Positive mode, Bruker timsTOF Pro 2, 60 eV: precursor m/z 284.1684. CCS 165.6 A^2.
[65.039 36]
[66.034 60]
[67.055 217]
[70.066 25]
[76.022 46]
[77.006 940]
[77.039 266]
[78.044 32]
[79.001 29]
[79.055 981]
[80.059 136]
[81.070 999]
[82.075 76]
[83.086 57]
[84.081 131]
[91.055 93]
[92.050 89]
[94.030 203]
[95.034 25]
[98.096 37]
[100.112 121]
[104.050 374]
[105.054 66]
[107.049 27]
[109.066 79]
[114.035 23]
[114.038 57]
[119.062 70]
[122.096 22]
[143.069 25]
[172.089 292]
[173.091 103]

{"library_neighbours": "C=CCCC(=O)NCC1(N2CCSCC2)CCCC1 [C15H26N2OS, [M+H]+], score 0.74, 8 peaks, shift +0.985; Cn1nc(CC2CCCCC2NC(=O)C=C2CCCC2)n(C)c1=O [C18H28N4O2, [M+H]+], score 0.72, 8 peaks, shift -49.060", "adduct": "[M+H-H2O]+", "candidate_formulas": "C15H27NO3S (+1.7 ppm), C11H26F2N3O2P (-4.6 ppm), C12H26ClF2N3O (-5.2 ppm), C12H25F2NO5 (+5.3 ppm), C13H26F3NOS (+9.9 ppm); 12 CHNOPSFCl formulas within 10 ppm", "formula": "C15H27NO3S", "fragments": "104.050 C7H6N+; 81.070 C6H9+; 79.055 C6H7+; 77.006 C2H5OS+; 67.055 C5H7+", "rdbe": "3", "smiles": "CCC1(CC)CN(C(=O)CC2(O)CCCC2)CCS1=O"}
